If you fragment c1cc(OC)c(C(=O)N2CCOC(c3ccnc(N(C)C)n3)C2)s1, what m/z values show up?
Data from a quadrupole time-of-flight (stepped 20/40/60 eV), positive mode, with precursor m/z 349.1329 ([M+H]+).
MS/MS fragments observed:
M/Z  height
97.9826  29
124.0877  24
125.9775  179
140.0170  36
141.0009  1000
166.0982  176
169.0198  88
184.0431  440
235.1198  76
349.1335  396
